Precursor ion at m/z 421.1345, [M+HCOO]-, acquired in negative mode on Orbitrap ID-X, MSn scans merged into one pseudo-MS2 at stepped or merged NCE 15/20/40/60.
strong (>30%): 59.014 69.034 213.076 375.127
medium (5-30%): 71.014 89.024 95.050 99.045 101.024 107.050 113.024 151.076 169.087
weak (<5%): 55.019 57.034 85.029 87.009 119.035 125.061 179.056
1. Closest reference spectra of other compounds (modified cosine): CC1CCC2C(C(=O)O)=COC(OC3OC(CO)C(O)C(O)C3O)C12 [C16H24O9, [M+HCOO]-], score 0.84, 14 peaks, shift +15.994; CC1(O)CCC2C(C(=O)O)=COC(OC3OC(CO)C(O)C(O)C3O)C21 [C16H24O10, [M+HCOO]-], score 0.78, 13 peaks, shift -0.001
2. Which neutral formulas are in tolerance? C21H26ClO2P (+1.1 ppm), C15H19F3N4O4 (+1.2 ppm), C16H24O10 (-1.7 ppm); 58 CHNOPSFCl formulas within 5 ppm
3. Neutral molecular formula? C16H24O10
4. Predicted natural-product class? Terpenoids; Monoterpenoids
5. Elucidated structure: CC1C(O)CC2C(C(=O)O)=COC(OC3OC(CO)C(O)C(O)C3O)C21
6. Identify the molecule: Loganic acid
7. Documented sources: Strychnos lucida, Strychnos nux-vomica, among others
